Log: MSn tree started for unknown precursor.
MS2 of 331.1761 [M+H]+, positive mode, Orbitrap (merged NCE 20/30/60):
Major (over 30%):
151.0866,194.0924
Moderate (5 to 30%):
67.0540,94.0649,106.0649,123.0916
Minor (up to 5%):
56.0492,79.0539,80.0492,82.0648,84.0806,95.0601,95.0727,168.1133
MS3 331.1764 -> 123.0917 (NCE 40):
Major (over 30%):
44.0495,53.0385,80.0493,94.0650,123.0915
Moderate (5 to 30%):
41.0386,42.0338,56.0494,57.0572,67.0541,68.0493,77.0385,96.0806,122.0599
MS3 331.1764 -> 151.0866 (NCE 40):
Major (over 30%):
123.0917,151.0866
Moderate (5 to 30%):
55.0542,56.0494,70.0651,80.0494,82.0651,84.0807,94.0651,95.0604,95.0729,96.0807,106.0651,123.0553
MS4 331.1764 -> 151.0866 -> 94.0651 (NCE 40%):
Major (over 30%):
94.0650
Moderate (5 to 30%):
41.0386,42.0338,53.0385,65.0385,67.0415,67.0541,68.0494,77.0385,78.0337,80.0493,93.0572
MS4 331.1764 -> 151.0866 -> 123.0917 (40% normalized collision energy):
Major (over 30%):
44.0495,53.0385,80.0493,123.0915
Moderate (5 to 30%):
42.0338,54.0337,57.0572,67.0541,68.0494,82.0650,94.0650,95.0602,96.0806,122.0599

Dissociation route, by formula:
C17H23N4O3+ -(C10H12N2O3)-> C7H11N2+
C17H23N4O3+ -(C9H12N2O2)-> C8H11N2O+ -(C2H3NO)-> C6H8N+
C17H23N4O3+ -(C9H12N2O2)-> C8H11N2O+ -(CO)-> C7H11N2+
{"formula": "C17H22N4O3", "smiles": "COc1ccc(C)cc1NC(=O)N1CCC(c2cc(N)on2)CC1", "name": "4-(5-AMINO-1,2-OXAZOL-3-YL)-N-(2-METHOXY-5-METHYLPHENYL)PIPERIDINE-1-CARBOXAMIDE"}
